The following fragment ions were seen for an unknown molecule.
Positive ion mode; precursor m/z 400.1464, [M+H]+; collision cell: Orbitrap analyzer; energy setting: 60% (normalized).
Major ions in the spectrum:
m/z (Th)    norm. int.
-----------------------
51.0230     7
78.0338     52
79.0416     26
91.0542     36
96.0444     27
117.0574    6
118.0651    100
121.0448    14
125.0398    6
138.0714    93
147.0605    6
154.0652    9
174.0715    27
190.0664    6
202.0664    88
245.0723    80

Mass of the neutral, [M+H]+ basis: 400.1464 - 1.0073 = 399.1391 Da
Elemental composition C21H19F2N3O3 (-0.8 ppm, RDBE 13), picked from 67 formulas within 5 ppm.
Interpretation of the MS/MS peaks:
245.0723 C13H10FN2O2+, loss of C8H10FNO
202.0664 C12H9FNO+, loss of C9H11FN2O2
138.0714 C8H9FN+, loss of C13H11FN2O3
118.0651 C8H8N+, loss of C13H12F2N2O3
78.0338 C5H4N+, loss of C16H16F2N2O3
The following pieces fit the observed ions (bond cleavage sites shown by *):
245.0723 *C(=O)NCc1ccc(Oc2cccnc2)c(F)c1
202.0664 *Cc1ccc(Oc2cccnc2)c(F)c1
138.0714 *NCC(*)c1ccc(F)cc1
78.0338 *c1cccnc1
The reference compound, O=C(NCc1ccc(Oc2cccnc2)c(F)c1)NCC(O)c1ccc(F)cc1, has the formula C21H19F2N3O3.
